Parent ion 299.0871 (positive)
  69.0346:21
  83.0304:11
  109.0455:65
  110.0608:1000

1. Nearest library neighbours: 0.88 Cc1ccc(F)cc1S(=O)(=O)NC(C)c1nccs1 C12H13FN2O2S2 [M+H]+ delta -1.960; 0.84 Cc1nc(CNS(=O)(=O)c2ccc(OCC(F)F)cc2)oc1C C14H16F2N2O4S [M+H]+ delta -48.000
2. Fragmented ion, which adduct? [M+H]+
3. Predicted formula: C13H15FN2O3S
4. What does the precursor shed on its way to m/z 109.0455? C6H10N2O3S
5. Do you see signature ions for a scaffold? 109.0455 = fluorobenzyl
6. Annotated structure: Cc1cc(S(=O)(=O)NCc2nc(C)c(C)o2)ccc1F
7. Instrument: Bruker timsTOF Pro 2
8. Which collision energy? 40 eV
